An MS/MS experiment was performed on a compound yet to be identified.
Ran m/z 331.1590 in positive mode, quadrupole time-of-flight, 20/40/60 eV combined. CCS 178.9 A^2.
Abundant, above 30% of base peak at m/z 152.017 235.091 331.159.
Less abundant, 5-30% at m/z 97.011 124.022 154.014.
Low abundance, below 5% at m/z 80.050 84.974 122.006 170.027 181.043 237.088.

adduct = [M+H]+
formula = C17H22N4OS
smiles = Cc1cc(C)n(C2CCCN(C(=O)c3csc(C4CC4)n3)C2)n1
